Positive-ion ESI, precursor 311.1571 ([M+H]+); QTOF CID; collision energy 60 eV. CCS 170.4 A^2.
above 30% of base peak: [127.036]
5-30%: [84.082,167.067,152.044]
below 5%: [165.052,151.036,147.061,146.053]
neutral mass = 310.1493
formula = C16H20F2N2O2
groups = alcohol; urea; benzene ring; aryl fluoride
name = 1-[(1R)-5,7-difluoro-1,2,3,4-tetrahydronaphthalen-1-yl]-3-[(1R,2R)-2-hydroxycyclopentyl]urea
smiles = O=C(NC1CCCc2c(F)cc(F)cc21)NC1CCCC1O
